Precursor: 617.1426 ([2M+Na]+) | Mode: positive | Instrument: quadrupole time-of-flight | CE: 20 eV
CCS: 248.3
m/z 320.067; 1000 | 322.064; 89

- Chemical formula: C14H16ClNO4
